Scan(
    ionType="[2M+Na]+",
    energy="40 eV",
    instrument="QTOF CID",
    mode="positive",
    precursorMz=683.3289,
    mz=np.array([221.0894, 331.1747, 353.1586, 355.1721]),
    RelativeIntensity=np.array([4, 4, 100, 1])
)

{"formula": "C17H22N4O3", "fragments": "353.1586 C17H22N4NaO3+"}
